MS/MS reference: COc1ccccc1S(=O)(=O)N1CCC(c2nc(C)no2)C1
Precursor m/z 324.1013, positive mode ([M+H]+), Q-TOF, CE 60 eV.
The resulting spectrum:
mass/charge = 77.0389, 79.0544, 83.0242, 92.0259, 95.0493
RA = 1000, 70, 40, 69, 46
Ion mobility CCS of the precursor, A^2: 167.6
